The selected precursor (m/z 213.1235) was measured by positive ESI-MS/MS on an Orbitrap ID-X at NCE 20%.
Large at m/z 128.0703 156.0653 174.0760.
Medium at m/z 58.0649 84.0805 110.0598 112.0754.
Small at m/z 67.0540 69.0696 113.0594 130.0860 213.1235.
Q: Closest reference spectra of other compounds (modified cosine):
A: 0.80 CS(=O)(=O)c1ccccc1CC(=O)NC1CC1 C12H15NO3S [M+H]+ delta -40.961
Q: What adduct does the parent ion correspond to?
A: [M+H]+
Q: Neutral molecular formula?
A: C10H16N2O3
Q: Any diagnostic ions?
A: 84.0805 = tetrahydropyridinium (piperidine type)
Q: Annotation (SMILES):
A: O=C(O)C1CCN(C(=O)NC2CC2)CC1
